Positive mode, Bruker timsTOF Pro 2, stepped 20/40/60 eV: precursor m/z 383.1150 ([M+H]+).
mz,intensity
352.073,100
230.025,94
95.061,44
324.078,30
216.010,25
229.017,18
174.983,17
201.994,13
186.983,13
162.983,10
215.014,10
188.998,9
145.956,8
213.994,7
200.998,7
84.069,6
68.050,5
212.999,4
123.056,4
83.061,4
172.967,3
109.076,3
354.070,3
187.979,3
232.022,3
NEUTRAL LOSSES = CH5N (methylamine) to 352.073
FORMULA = C16H20Cl2N6O
SMILES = Cn1cc(C(NC)C(=O)N2CCN(c3ncc(Cl)cc3Cl)CC2)cn1
